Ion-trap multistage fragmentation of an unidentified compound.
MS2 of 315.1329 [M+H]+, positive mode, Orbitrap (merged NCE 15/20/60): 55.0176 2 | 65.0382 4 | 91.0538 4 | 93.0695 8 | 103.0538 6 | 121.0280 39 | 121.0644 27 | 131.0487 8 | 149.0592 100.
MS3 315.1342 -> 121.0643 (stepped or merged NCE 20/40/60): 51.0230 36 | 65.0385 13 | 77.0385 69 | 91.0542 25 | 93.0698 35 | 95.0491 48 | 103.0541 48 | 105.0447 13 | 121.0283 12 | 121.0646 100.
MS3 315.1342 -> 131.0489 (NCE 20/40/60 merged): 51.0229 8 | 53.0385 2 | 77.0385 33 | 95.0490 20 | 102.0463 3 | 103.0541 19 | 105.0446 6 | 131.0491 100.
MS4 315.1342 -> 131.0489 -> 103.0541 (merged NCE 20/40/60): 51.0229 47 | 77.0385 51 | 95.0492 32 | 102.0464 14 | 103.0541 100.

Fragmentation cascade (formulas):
C17H19N2O4+ -(C9H10N2O3)-> C8H9O+
C17H19N2O4+ -(C8H12N2O3)-> C9H7O+ -(CO)-> C8H7+
- From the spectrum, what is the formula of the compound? C17H18N2O4
- Connectivity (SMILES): CCOc1ccccc1C(=O)NN1C(=O)C2CC=CCC2C1=O
